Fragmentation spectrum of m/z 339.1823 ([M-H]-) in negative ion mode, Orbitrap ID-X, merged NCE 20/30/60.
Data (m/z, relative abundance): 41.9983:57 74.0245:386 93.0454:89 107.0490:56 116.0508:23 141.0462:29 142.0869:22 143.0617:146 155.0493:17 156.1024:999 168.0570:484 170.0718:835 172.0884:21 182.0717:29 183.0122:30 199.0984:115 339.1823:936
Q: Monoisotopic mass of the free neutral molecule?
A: 340.1899
Q: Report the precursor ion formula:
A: C19H23N4O2-
Q: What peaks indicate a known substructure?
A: 41.9983 = cyanate
Q: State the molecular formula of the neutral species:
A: C19H24N4O2
Q: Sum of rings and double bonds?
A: 10
Q: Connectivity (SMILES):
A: C1CCCC(OCC(=O)N2CCc3[nH]cnc3C2c2cccnc2)C1
